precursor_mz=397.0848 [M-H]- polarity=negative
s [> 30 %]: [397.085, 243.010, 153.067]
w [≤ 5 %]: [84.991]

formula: C18H17F3N2O3S
precursor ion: C18H16F3N2O3S-
fragments: 243.010 C11H6F3OS-, 153.067 C7H9N2O2-
groups: amide, lactam, benzene ring, thiophene, trifluoromethyl
name: N-[(2-methyl-5-oxopyrrolidin-2-yl)methyl]-5-[4-(trifluoromethoxy)phenyl]thiophene-2-carboxamide
smiles: C1CC(=O)NC1(C)CNC(=O)c1ccc(-c2ccc(OC(F)(F)F)cc2)s1
instrument: Bruker timsTOF Pro 2
collision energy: stepped 20/40/60 eV
ccs: 197.9
